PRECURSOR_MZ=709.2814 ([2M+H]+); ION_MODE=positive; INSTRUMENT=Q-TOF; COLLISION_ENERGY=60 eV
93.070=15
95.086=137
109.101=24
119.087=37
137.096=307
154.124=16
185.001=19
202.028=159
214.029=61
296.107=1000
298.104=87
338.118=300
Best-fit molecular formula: C15H22N4O4S
Fragment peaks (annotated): 202.028 C6H8N3O3S+; 137.096 C9H13O+; 119.087 C9H11+; 95.086 C7H11+
Substance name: 3-cyclohexyl-3-[(2-sulfamoylpyridin-4-yl)formamido]propanamide
Inferred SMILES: NC(=O)CC(NC(=O)c1ccnc(S(N)(=O)=O)c1)C1CCCCC1
